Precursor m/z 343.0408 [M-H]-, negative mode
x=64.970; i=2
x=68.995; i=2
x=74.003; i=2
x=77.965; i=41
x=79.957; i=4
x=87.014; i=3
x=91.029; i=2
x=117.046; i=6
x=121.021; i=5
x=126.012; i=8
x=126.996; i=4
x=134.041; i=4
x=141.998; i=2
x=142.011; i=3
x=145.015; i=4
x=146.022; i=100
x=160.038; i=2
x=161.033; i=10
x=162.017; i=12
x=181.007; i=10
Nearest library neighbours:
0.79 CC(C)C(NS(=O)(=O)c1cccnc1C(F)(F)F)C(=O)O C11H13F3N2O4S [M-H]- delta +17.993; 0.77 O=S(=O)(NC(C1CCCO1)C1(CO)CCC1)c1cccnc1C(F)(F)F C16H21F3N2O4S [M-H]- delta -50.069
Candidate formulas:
C11H15F3N2O3S2 (+1.3 ppm), C12H6ClFN10 (+9.1 ppm), C14H12N6OS2 (-9.7 ppm); 130 CHNOPSFCl formulas within 10 ppm
Q: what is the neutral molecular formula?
C11H15F3N2O3S2
Ion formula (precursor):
C11H14F3N2O3S2-
Fragment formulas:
181.007 C7H5N2O2S-; 146.022 C6H3F3N-; 77.965 NO2S-
Predicted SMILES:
S(C)C(CO)C(C)NS(=O)(=O)c1cccnc1C(F)(F)F
Instrument:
Bruker timsTOF Pro 2
Collision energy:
60 eV
Collision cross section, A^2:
164.7
